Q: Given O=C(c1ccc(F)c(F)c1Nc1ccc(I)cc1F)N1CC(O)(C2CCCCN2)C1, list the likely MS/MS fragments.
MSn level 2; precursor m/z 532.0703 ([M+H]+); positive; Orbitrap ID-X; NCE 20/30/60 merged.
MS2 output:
- >30%: 84.0805 [C5H10N+]; 249.0399 [C13H6F3NO+]
- 5-30%: 56.0493 [C3H6N+]; 110.0961 [C7H12N+]; 112.1118 [C7H14N+]; 122.0962 [C8H12N+]; 139.1227 [C8H15N2+]; 140.1068 [C8H14NO+]
- <5%: 95.0852 [C7H11+]; 157.1334 [C8H17N2O+]; 221.0449 [C12H6F3N+]; 532.0716 [C21H22F3IN3O2+]
